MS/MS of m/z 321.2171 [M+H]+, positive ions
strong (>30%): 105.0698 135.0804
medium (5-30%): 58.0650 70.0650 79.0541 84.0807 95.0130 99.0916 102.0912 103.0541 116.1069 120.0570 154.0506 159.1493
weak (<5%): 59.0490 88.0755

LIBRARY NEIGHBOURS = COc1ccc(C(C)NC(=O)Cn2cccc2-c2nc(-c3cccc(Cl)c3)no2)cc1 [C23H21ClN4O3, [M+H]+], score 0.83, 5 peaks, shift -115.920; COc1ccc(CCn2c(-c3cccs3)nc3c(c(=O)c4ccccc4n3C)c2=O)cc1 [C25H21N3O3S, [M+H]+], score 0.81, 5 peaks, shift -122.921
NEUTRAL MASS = 320.2100
FORMULA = C18H28N2O3
PRECURSOR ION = C18H29N2O3+
SMILES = C1CCN(CCOC)CCN1C(=O)C(C)c1cccc(OC)c1
INSTRUMENT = Orbitrap ID-X
COLLISION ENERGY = NCE 60%
